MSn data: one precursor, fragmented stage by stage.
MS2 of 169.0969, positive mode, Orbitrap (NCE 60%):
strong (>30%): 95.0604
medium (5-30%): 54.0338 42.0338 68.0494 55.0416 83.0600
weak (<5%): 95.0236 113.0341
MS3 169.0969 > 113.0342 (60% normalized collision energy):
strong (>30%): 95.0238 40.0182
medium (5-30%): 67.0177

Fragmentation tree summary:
C8H13N2O2+ -(C4H8)-> C4H5N2O2+
What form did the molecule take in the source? [M+H]+. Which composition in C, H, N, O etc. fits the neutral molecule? C8H12N2O2. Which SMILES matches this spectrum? Cn1cc(CC(C)C(=O)O)cn1.
